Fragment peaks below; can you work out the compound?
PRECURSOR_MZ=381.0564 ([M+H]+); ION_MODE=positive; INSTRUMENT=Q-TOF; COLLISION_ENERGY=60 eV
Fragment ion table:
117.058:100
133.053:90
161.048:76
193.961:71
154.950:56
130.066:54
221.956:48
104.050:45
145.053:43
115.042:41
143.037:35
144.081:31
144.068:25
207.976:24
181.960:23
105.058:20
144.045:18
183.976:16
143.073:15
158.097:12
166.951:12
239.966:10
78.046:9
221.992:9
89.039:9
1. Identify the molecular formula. C15H17BrN4O3
2. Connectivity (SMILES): n1nc(C(=O)N(CCC(=O)O)C(C)C)cn1-c1ccccc1Br
